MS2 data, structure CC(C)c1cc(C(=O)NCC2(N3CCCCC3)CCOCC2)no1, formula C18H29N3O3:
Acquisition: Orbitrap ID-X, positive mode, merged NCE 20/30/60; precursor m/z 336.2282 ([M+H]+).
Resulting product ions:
strong (>30%): 86.096 97.064 336.227
medium (5-30%): 67.054 69.070 79.054 126.018 137.034 155.081 156.065 179.081 221.128 251.139
